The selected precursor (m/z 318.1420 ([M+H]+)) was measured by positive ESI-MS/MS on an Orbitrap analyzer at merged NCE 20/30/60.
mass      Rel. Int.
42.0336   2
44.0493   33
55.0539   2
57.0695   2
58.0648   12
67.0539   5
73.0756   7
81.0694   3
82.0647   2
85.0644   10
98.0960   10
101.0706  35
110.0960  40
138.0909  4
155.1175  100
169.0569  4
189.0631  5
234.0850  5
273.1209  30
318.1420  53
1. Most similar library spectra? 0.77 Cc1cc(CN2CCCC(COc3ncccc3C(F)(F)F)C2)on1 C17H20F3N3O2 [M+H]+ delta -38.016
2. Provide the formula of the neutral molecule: C14H18F3N3O2
3. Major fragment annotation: 273.1209 C13H16F3N2O+, 155.1175 C8H15N2O+, 110.0960 C7H12N+, 101.0706 C4H9N2O+, 44.0493 C2H6N+
4. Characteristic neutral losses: CH3NO (formamide (or NH3 + CO)) to 273.1209
5. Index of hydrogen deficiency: 6
6. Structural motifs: amide; tertiary amine; pyridine; piperidine; trifluoromethyl
7. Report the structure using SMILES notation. NC(=O)CN1CCCC(COc2ncccc2C(F)(F)F)C1
